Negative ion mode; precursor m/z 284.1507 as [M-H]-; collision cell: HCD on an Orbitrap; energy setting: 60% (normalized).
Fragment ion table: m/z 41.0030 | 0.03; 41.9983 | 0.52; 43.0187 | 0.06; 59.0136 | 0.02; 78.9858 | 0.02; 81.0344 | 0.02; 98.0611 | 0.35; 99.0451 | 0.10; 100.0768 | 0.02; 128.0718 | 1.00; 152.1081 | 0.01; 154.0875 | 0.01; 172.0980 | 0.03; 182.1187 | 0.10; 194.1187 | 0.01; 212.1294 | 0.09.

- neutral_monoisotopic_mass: 285.1576
- Formula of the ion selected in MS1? C14H22NO5-
- Major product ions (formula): 182.1187 C10H16NO2-; 128.0718 C6H10NO2-; 99.0451 C5H7O2-; 98.0611 C5H8NO-; 41.9983 CNO-
- Propose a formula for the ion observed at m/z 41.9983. CNO-
- Neutral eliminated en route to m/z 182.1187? C4H6O3
- Which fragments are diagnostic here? 59.0136 = acetate or sugar cross-ring ion; 41.9983 = cyanate
- Which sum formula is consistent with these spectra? C14H23NO5
- RDBE: 4
- Substructures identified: carboxylic acid; amide
- Identify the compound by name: 3-[1-(oxan-3-yl)-N-[(oxolan-2-yl)methyl]formamido]propanoic acid
- SMILES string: C(=O)(C1CCCOC1)N(CCC(=O)O)CC1CCCO1
